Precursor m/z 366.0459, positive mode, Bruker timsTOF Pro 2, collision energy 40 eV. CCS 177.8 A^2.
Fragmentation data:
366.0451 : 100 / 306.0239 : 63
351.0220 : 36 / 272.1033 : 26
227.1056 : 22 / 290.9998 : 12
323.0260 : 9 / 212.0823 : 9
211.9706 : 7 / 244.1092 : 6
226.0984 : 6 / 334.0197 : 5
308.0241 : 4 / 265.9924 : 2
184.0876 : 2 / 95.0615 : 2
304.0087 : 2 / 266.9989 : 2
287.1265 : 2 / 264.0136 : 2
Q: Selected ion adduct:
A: [M+H]+
Q: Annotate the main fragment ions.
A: 351.0220 C14H14BrN3O3+; 334.0197 C14H13BrN3O2+; 306.0239 C13H13BrN3O+; 272.1033 C14H14N3O3+; 244.1092 C13H14N3O2+; 226.0984 C13H12N3O+; 212.0823 C12H10N3O+
Q: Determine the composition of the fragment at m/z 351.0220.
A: C14H14BrN3O3+
Q: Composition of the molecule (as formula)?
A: C15H16BrN3O3
Q: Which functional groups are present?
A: ester; methoxy; benzene ring; aryl bromide
Q: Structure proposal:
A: COC(=O)C1CCn2c(nnc2-c2ccc(OC)c(Br)c2)C1
